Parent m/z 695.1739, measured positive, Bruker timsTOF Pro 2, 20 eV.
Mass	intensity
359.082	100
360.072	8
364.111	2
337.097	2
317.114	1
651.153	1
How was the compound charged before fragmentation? [2M+Na]+
Composition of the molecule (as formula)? C19H16N2O2S
Elemental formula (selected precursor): C38H32N4NaO4S2+
In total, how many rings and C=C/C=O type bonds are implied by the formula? 13
